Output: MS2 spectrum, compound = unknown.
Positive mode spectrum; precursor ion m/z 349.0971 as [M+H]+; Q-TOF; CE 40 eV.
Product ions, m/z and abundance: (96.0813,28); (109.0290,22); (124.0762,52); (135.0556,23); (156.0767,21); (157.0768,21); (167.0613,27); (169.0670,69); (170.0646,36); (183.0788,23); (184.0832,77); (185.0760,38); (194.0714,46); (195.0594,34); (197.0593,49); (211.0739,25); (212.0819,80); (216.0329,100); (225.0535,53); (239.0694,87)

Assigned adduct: [M+H]+. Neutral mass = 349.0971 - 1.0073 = 348.0898 Da.
Accurate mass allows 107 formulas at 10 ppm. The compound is C15H16N4O4S (+1.7 ppm, 10 rings plus double bonds).
Working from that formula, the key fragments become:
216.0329 C8H10NO4S+, loss of C7H7N3
212.0819 C12H10N3O+, loss of C3H7NO3S
194.0714 C12H8N3+, loss of C3H9NO4S
109.0290 C6H5O2+, loss of C9H12N4O2S
Q: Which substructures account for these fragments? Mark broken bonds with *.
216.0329 *C(=O)c1cc(S(=O)(=O)N(C)C)oc1C
109.0290 *C(=O)c1cc(*)oc1C
This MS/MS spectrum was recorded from Cc1oc(S(=O)(=O)N(C)C)cc1C(=O)Nc1ccc2c[nH]nc2c1, which has the formula C15H16N4O4S.
